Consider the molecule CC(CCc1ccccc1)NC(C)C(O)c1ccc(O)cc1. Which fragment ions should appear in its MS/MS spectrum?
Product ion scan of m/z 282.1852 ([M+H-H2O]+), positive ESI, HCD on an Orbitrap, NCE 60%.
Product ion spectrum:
56.0493 / 7 C3H6N+, 65.0385 / 3 C5H5+, 79.0541 / 5 C6H7+, 91.0541 / 100 C7H7+, 95.0489 / 2 C6H7O+, 103.0542 / 3 C8H7+, 105.0698 / 50 C8H9+, 107.0491 / 5 C7H7O+, 133.0649 / 24 C9H9O+, 135.0679 / 4 C8H9NO+, 150.0914 / 10 C9H12NO+
